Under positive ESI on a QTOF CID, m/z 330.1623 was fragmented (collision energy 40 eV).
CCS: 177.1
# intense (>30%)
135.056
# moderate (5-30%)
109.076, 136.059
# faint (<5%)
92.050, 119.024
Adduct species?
[M+H]+
Candidate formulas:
C20H24ClNO (+1.2 ppm), C18H20FN3O2 (+3.2 ppm), C15H24ClF4N (+5.1 ppm), C15H24FN3O2S (-7.0 ppm); 41 CHNOPSFCl formulas within 10 ppm
Top-ranked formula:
C18H20FN3O2
Any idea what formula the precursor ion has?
C18H21FN3O2+
Key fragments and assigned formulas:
135.056 C7H7N2O+; 109.076 C6H9N2+
Which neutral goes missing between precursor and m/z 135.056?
C11H14FNO
Give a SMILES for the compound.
Cc1ccc(NC(=O)NCC2CCOC2c2ccc(F)cc2)cn1
